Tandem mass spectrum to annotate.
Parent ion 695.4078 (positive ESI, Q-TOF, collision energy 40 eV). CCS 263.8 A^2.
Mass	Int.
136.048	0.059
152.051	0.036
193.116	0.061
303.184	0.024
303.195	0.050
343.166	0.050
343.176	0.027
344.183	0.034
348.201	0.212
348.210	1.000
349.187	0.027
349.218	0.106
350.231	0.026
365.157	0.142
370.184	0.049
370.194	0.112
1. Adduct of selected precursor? [2M+H]+
2. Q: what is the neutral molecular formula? C19H26FN3O2
3. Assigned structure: NC(=O)C(NC1CCN(C(=O)C2CCCCC2)C1)c1ccc(F)cc1
